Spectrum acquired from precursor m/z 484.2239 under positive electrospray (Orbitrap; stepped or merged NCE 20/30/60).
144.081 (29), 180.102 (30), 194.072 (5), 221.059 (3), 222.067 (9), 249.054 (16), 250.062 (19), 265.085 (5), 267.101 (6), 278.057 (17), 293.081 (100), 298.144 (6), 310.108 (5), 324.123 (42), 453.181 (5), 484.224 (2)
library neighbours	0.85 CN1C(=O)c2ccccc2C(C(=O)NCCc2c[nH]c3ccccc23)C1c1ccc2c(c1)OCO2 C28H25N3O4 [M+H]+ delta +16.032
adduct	[M+H]+
formula	C29H29N3O4
fragments	324.123 C19H18NO4+; 293.081 C18H13O4+; 180.102 C10H14NO2+
class	Isoquinolines and derivatives / Isoquinolones and derivatives
smiles	COc1ccc(C2C(C(=O)NCCc3c[nH]c4ccccc34)c3ccccc3C(=O)N2C)cc1OC
